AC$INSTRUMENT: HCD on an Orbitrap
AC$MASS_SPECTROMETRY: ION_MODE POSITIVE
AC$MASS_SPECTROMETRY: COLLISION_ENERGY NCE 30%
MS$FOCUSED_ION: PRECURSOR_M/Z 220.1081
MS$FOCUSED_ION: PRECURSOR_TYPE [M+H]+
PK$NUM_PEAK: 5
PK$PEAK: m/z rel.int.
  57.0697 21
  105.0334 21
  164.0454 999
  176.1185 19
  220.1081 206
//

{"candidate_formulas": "C11H13N3O2 (+0.2 ppm), C6H14ClN7 (+4.1 ppm)", "formula": "C11H13N3O2", "fragments": "164.0454 C7H6N3O2+", "neutral_losses": "C4H8 (butene) to 164.0454", "diagnostic_ions": "57.0697 = butyl cation", "smiles": "CC(C)Cn1ncc2cc(C(=O)O)cnc21"}
